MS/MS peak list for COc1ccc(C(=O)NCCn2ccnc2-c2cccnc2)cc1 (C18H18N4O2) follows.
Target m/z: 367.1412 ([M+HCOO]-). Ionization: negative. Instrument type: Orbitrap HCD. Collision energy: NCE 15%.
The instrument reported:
{"mz": [321.1356, 144.0561, 44.9976], "int": [100, 34, 44], "assignment": ["C18H17N4O2-", "C8H6N3-", ""]}
